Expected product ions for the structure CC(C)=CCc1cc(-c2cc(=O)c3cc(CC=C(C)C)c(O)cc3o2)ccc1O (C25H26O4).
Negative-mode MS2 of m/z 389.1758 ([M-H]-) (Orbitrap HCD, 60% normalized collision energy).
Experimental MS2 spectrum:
130.042/37
185.096/77
278.058/86
279.065/68
291.065/94
319.097/28
333.112/33
334.120/100
